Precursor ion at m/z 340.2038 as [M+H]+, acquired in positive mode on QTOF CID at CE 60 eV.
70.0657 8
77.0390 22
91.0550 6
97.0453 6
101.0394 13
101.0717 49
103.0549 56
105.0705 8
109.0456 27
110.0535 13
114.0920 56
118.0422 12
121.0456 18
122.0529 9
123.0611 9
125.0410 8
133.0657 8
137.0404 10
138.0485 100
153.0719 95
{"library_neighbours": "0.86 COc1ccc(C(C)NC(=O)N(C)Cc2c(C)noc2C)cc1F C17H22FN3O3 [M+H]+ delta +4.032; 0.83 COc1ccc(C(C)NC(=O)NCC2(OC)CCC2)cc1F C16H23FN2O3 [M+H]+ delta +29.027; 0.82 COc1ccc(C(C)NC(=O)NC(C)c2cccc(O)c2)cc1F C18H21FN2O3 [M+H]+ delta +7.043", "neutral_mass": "339.1958", "formula": "C17H26FN3O3", "smiles": "COc1ccc(C(C)NC(=O)N(C)CCN2CCOCC2)cc1F"}
